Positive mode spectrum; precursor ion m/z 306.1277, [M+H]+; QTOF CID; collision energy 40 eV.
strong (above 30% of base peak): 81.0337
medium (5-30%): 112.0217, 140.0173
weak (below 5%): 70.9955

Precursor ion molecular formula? C15H20N3O2S+
Identify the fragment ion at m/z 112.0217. C5H6NS+
What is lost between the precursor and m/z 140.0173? C9H14N2O
Formula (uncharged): C15H19N3O2S
Total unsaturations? 8
Translate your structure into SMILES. Cc1nc(C)c(C(=O)N2CCN(Cc3ccco3)CC2)s1
